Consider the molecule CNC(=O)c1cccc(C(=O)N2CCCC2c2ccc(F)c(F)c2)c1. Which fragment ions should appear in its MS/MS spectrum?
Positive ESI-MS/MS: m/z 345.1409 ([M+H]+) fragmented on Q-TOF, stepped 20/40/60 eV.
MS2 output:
Product m/z	rel_int	annotation
162.056	1.00	C9H8NO2+
345.141	0.63	C19H19F2N2O2+
106.066	0.34
127.036	0.27	C7H5F2+
134.061	0.19
167.067	0.11	C10H9F2+
103.019	0.08
147.061	0.05
152.044	0.04	C9H6F2+
75.023	0.04	C6H3+
146.054	0.03
77.039	0.02	C6H5+
